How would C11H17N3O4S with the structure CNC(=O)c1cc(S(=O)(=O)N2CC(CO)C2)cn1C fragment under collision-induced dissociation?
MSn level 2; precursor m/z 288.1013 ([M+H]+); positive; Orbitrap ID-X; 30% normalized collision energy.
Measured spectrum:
62.019 3
70.065 9
79.021 2
86.060 5
121.076 2
137.071 2
144.012 9
153.066 61
167.118 2
201.033 100
